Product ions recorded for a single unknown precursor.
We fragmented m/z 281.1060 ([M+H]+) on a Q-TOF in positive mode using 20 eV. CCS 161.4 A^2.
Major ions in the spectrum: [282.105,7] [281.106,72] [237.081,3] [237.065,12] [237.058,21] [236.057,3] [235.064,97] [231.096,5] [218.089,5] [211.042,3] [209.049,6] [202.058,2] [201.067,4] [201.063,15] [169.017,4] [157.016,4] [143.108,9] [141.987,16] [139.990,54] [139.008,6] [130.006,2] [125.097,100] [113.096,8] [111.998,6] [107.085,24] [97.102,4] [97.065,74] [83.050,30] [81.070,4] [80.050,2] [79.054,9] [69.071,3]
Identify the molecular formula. C14H17ClN2O2. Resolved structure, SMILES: c1(Cl)ccc(C(=O)N2CCCCC2)c(NC(C)=O)c1.
